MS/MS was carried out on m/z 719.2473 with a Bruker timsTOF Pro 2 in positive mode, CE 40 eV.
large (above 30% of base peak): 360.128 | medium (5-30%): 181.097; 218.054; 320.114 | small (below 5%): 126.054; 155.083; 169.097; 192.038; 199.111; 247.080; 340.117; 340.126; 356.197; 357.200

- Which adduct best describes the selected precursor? [2M+H]+
- So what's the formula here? C14H16F3N5O3
- Determine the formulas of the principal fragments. 360.128 C14H17F3N5O3+, 218.054 C8H7F3N3O+, 181.097 C9H13N2O2+
- How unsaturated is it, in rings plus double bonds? 8
- Tentative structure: CNC(=O)C1CC(=O)N(C2CN(C(=O)c3nc[nH]c3C(F)(F)F)C2)C1
- Name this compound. N-methyl-5-oxo-1-{1-[5-(trifluoromethyl)-1H-imidazole-4-carbonyl]azetidin-3-yl}pyrrolidine-3-carboxamide
